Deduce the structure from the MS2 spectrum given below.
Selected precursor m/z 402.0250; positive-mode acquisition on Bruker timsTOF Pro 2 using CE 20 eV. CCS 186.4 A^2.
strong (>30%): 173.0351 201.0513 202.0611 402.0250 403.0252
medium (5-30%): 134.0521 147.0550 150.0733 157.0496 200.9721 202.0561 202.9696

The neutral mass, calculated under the [M+H]+ assumption, is 402.0250 - 1.0073 = 401.0177 Da.
Allowing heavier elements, C18H13BrFN3O2 fits at +0.5 ppm (RDBE 13).
Formulas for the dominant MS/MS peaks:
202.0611 C10H8N3O2+, loss of C8H6BrF
201.0513 C10H7N3O2+, loss of C8H7BrF
200.9721 C8H7BrF+, loss of C10H7N3O2
173.0351 C9H5N2O2+, loss of C9H9BrFN
147.0550 C8H7N2O+, loss of C10H7BrFNO
134.0521 C9H7F+, loss of C9H7BrN3O2
Portions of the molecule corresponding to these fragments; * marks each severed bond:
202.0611 *C(*)NC(=O)c1n[nH]c(=O)c2ccccc12
201.0513 *C(*)NC(=O)c1n[nH]c(=O)c2ccccc12
200.9721 *CC(*)c1ccc(Br)c(F)c1
173.0351 *C(=O)c1n[nH]c(=O)c2ccccc12
Pretty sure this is O=C(NC1CC1c1ccc(Br)c(F)c1)c1n[nH]c(=O)c2ccccc12 - formula checks out as C18H13BrFN3O2.
